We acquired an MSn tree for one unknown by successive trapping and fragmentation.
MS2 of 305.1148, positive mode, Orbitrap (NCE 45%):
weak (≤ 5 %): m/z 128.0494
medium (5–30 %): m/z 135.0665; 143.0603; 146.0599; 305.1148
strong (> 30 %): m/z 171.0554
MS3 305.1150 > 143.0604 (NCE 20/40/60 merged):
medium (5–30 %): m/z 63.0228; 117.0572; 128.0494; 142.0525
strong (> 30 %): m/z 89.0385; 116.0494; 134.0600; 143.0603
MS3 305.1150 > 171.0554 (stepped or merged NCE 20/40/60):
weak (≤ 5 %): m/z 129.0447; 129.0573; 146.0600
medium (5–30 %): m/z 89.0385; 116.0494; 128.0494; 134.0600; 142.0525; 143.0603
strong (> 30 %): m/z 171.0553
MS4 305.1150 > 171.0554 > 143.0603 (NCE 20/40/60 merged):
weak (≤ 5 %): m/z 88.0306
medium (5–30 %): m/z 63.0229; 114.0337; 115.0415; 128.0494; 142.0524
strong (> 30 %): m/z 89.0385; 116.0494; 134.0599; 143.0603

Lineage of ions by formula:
C16H13N6O+ -(C7H6N4O)-> C9H7N2+
C16H13N6O+ -(C6H6N4)-> C10H7N2O+ -(CO)-> C9H7N2+
How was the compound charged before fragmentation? [M+H]+
What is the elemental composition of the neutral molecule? C16H12N6O
Proposed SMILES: Cc1nnc2ccc(C(=O)Nc3cccc4ncccc34)nn12
